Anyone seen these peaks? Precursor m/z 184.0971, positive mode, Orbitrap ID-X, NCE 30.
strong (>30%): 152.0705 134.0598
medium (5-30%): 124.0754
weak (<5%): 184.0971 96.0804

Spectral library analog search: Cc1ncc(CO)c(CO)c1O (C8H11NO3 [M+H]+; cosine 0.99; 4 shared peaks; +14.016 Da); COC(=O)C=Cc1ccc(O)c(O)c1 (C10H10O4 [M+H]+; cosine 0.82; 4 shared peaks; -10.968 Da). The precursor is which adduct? [M+H]+. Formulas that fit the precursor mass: C9H13NO3 (+1.5 ppm), C7H15F2NS (+2.7 ppm), C6H14FNO4 (-4.7 ppm). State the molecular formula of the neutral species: C9H13NO3. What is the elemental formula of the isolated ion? C9H14NO3+. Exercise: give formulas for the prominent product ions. 152.0705 C8H10NO2+; 134.0598 C8H8NO+; 124.0754 C7H10NO+. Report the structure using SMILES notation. COCc1c(CO)cnc(C)c1O. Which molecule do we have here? Ginkgotoxin. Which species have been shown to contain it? Ginkgo biloba.
